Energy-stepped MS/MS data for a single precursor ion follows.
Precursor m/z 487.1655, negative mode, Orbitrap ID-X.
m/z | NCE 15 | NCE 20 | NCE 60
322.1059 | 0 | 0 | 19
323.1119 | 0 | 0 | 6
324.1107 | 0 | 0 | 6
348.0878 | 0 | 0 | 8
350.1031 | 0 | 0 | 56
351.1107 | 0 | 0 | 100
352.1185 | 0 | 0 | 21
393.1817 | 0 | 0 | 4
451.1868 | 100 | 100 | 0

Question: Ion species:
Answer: [M+Cl]-
Question: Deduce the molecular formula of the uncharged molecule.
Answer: C26H24N6O2
Question: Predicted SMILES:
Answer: CC(C)NC(=O)COc1cccc(-c2nc(Nc3ccc4[nH]ncc4c3)c3ccccc3n2)c1
